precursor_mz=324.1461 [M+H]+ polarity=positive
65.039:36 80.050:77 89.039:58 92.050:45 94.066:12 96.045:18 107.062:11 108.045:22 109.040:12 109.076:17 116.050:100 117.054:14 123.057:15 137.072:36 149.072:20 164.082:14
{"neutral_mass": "323.1382", "formula": "C17H17N5O2", "fragments": "149.072 C8H9N2O+, 137.072 C7H9N2O+, 116.050 C8H6N+, 108.045 C6H6NO+, 89.039 C7H5+", "rdbe": "12", "smiles": "Cn1cnc2c(c1=O)CCN(C(=O)NCc1ccc(C#N)cc1)C2", "instrument": "Bruker timsTOF Pro 2", "collision_energy": "60 eV", "ccs": "171.7"}
